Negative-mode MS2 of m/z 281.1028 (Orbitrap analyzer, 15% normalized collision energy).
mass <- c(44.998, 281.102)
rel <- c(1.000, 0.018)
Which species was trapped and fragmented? [M+HCOO]-. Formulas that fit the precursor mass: C11H18F2OS (-0.2 ppm), C13H16O4 (-1.1 ppm), C8H17ClN4O2 (+2.5 ppm), C7H17N4O3P (+3.3 ppm), C14H17FS (+4.6 ppm); 6 CHNOPSFCl formulas within 5 ppm. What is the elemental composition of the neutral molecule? C13H16O4. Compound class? Benzene and substituted derivatives / Acetophenones. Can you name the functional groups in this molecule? ketone; alcohol; benzene ring. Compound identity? 1-[3-hydroxy-2-(2-hydroxypropan-2-yl)-2,3-dihydro-1-benzofuran-5-yl]ethanone. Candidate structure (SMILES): CC(=O)c1ccc2c(c1)C(O)C(C(C)(C)O)O2.
